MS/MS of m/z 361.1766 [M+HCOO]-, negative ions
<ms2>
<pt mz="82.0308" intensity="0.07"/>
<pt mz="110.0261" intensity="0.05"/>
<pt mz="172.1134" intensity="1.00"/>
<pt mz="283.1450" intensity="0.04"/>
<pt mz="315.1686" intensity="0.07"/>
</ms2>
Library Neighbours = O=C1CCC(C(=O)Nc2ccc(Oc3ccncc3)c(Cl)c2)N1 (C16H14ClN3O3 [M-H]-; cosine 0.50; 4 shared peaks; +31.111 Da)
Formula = C18H24N2O3
Fragments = 315.1686 C18H23N2O3-, 283.1450 C17H19N2O2-, 172.1134 C12H14N-, 110.0261 C5H4NO2-, 82.0308 C4H4NO-
Groups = amide, lactam, methoxy, benzene ring
Smiles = c1(OC)ccccc1C1(CNC(=O)C2CCC(=O)N2)CCCC1
Instrument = Bruker timsTOF Pro 2
Collision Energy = 40 eV
Ccs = 183.5
